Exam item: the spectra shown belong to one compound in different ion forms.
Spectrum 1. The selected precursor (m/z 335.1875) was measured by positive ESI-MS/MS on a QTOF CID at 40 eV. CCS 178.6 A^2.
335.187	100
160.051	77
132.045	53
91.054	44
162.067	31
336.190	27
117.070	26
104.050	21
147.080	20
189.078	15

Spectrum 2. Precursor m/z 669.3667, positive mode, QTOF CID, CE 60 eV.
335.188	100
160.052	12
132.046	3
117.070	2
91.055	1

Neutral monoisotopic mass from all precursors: 334.1802 from 335.1875 as [M+H]+, 334.1797 from 669.3667 as [2M+H]+.
Formula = C20H22N4O
Fragments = from the [M+H]+ precursor, 162.067 C8H8N3O+, 160.051 C8H6N3O+, 117.070 C9H9+, 104.050 C7H6N+, 91.054 C7H7+
Smiles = Cn1nnc2ccc(C(=O)N3CCCC(Cc4ccccc4)C3)cc21
